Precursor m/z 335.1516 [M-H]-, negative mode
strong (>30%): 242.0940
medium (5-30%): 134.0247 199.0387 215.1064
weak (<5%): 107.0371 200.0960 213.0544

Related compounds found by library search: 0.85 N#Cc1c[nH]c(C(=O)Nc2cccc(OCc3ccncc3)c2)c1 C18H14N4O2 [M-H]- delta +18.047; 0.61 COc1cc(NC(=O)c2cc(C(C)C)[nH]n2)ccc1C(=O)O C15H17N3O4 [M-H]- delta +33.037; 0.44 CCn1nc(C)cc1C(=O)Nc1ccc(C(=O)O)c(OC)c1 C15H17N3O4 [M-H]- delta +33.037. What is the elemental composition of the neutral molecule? C19H20N4O2. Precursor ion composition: C19H19N4O2-. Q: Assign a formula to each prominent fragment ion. 242.0940 C13H12N3O2-; 199.0387 C10H5N3O2-; 134.0247 C7H4NO2-. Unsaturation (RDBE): 12. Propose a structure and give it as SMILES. CCCc1cc(C(=O)Nc2cccc(OCc3ccncc3)c2)[nH]n1. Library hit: 3-propyl-N-{3-[(pyridin-4-yl)methoxy]phenyl}-1H-pyrazole-5-carboxamide. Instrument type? Bruker timsTOF Pro 2. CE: 40 eV. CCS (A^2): 194.2.
